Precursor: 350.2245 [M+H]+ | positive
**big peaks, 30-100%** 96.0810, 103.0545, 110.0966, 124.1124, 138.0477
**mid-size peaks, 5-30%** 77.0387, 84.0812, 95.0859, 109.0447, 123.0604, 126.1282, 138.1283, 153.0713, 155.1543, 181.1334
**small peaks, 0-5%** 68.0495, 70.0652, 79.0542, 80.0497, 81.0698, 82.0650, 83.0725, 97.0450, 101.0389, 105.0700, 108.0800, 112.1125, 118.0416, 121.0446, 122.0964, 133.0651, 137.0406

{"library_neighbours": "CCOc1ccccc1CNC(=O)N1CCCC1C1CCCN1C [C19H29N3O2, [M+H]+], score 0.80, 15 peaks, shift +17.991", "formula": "C19H28FN3O2", "precursor_ion": "C19H29FN3O2+", "groups": "methoxy; tertiary amine; urea; benzene ring; pyrrolidine; aryl fluoride", "smiles": "COc1ccc(F)cc1C(C)NC(=O)N1CCCC1C1CCCN1C", "instrument": "Bruker timsTOF Pro 2", "collision_energy": "60 eV", "ccs": "186.3"}
